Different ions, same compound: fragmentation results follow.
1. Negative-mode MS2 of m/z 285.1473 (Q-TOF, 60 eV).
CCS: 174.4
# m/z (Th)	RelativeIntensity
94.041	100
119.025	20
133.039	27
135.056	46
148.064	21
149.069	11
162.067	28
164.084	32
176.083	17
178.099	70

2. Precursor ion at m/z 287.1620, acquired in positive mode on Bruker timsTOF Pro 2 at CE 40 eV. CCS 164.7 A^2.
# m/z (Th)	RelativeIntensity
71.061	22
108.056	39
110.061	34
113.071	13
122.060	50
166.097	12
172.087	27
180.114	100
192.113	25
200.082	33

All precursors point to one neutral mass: 286.1546 from 285.1473 as [M-H]-; 286.1547 from 287.1620 as [M+H]+.
Formula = C14H18N6O
Fragments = from the [M-H]- precursor, 178.099 C9H12N3O-; 164.084 C8H10N3O-; 162.067 C8H8N3O-; 135.056 C7H7N2O-; 94.041 C4H4N3-
Smiles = CN(C)c1nc(O)cc(C2CCN(c3cnccn3)C2)n1
Name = 2-(dimethylamino)-6-[1-(pyrazin-2-yl)pyrrolidin-3-yl]pyrimidin-4-ol
